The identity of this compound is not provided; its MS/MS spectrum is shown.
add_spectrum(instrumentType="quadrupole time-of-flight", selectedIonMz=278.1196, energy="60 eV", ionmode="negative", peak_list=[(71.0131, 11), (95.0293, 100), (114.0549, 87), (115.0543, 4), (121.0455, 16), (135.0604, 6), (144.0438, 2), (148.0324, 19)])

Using [M-H]-, the arithmetic 278.1196 + 1.0073 gives 279.1269 Da for M.
Of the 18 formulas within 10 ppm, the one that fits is C15H18FNO3 (-0.7 ppm, RDBE 7).
Fragment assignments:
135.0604 C9H8F-, loss of C6H9NO3
121.0455 C8H6F-, loss of C7H11NO3
114.0549 C5H8NO2-, loss of C10H9FO
95.0293 C6H4F-, loss of C9H13NO3
71.0131 C3H3O2-, loss of C12H14FNO
Matched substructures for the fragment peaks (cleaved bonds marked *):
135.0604 *CC(C)c1ccc(F)cc1
121.0455 *C(C)c1ccc(F)cc1
114.0549 *NC1CC(C(=O)O)C1
95.0293 *c1ccc(F)cc1
Which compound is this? (1s,3s)-3-[3-(4-fluorophenyl)butanamido]cyclobutane-1-carboxylic acid, C15H18FNO3, SMILES CC(CC(=O)NC1CC(C(=O)O)C1)c1ccc(F)cc1.
